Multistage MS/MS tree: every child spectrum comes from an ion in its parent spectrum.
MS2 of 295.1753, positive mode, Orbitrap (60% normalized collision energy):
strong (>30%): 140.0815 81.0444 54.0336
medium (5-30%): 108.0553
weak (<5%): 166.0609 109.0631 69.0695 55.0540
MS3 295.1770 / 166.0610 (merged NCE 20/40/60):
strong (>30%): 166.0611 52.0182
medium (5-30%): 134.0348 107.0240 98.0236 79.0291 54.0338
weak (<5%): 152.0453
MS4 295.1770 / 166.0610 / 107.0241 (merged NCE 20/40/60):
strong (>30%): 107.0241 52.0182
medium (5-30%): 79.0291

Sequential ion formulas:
C14H23N4O3+, minus C7H15NO gives C7H8N3O2+, minus C2H5NO gives C5H3N2O+
What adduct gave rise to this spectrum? [M+H]+. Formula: C14H22N4O3. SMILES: COCc1cc(NC(=O)NC2CCOC(C)(C)C2)ncn1.
